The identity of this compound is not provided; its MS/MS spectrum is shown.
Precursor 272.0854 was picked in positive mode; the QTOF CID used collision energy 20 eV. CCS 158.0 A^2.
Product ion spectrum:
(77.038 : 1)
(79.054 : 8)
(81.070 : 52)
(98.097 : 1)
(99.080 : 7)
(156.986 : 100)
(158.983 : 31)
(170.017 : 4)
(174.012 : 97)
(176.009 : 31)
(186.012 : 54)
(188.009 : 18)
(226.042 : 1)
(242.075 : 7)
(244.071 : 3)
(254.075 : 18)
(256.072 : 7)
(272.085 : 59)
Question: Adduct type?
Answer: [M+H]+
Question: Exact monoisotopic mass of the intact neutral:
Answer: 271.0775
Question: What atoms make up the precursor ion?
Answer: C13H16ClFNO2+
Question: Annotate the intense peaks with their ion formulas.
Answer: 186.012 C8H6ClFNO+; 174.012 C7H6ClFNO+; 156.986 C7H3ClFO+
Question: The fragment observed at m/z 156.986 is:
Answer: C7H3ClFO+
Question: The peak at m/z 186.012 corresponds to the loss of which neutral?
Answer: C5H10O
Question: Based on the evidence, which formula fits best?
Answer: C13H15ClFNO2
Question: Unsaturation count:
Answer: 6
Question: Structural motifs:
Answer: amide, benzene ring, aryl fluoride, aryl chloride
Question: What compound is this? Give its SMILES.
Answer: O=C(NCCC1CCCO1)c1cc(Cl)ccc1F
